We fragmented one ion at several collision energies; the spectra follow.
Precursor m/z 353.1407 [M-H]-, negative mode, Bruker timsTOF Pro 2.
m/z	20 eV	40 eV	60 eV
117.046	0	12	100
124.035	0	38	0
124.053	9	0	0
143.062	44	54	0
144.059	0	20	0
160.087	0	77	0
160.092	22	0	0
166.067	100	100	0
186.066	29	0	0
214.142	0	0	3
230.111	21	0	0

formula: C19H19FN4O2
smiles: c12cccc(F)c1CN(C(=O)NC(C)c1nc3ccccc3[nH]1)CCO2
